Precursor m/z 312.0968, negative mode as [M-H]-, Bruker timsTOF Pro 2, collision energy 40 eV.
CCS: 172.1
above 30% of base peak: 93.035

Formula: C14H14F3N3O2. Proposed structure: O=C(Cn1ccc(C(F)(F)F)n1)NCCOc1ccccc1.
